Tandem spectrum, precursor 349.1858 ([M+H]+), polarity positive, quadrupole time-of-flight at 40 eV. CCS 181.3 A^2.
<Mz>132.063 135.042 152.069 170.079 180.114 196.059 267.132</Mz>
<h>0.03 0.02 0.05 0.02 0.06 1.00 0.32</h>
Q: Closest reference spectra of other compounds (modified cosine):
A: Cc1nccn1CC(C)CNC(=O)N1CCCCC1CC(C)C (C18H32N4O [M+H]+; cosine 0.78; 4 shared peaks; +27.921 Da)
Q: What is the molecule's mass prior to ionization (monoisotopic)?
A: 348.1773
Q: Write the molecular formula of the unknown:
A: C15H23F3N4O2
Q: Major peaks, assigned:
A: 267.132 C11H18F3N2O2+; 196.059 C7H9F3NO2+; 180.114 C9H14N3O+; 152.069 C6H9F3N+
Q: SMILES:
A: Cc1nccn1CC(C)CNC(=O)N1CCC(O)(C(F)(F)F)CC1
